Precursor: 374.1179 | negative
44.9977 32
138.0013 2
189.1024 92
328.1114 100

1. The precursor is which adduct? [M+HCOO]-
2. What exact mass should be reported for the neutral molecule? 329.1198
3. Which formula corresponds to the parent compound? C17H19N3O2S
4. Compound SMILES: CC(=O)N1CCc2ccc(NC(=O)NCc3cccs3)cc2C1
5. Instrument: Orbitrap ID-X
6. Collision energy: 20% (normalized)
